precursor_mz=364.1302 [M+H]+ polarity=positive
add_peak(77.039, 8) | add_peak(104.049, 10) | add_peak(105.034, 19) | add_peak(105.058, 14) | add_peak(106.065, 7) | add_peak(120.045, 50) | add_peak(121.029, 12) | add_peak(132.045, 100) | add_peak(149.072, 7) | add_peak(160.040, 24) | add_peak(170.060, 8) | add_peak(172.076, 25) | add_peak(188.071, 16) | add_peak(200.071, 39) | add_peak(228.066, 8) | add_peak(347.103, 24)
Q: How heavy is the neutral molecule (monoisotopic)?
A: 363.1219
Q: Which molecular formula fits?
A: C20H17N3O4
Q: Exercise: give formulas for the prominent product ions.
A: 200.071 C12H10NO2+, 172.076 C11H10NO+, 160.040 C9H6NO2+, 132.045 C8H6NO+, 120.045 C7H6NO+
Q: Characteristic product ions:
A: 105.034 = benzoyl, 77.039 = phenyl
Q: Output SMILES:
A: NC(=O)c1ccc(NC(=O)COc2cccc(Oc3ccccn3)c2)cc1
Q: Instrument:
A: Bruker timsTOF Pro 2
Q: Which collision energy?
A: 40 eV
Q: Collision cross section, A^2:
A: 175.8
